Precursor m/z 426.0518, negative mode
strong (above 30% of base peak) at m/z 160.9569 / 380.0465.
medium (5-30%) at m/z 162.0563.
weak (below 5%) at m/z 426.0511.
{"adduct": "[M+HCOO]-", "formula": "C18H17Cl2NO4", "precursor_ion": "C19H18Cl2NO6-", "rdbe": "10", "smiles": "O=C1CCc2ccc(OCC(O)COc3ccc(Cl)cc3Cl)cc2N1", "instrument": "Bruker timsTOF Pro 2", "collision_energy": "20 eV", "ccs": "193.2"}
